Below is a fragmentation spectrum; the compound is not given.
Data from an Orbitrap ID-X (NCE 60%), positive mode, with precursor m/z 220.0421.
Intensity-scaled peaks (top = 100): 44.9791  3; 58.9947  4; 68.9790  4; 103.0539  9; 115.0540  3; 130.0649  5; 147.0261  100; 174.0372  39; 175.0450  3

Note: [M+H]+ assumed; M = 220.0421 - 1.0073 = 219.0348 Da.
Against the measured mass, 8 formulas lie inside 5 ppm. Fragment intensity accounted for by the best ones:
C6H10ClN5S +1.3 ppm, 6%
C8H7F2NO4 +2.3 ppm, 5%
C11H9NO2S -2.6 ppm, 100%
C5H8F3NO5 -2.9 ppm, 84%
C4H12ClFN3O2P +3.9 ppm, 5%
Peak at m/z 68.9790: consistent with C3HS+ from C11H9NO2S, impossible for C5H8F3NO5.
C11H9NO2S explains the most fragment signal, so it is taken as the formula (-2.6 ppm, 8 rings plus double bonds).
Annotated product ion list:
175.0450 C10H9NS+, loss of CHO2
174.0372 C10H8NS+, loss of formic acid (or H2O + CO) (CH2O2)
68.9790 C3HS+, loss of C8H9NO2
Here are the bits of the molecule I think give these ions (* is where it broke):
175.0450 *Cc1scnc1-c1ccccc1
174.0372 *Cc1scnc1-c1ccccc1
Candidate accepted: O=C(O)Cc1scnc1-c1ccccc1, C11H9NO2S.
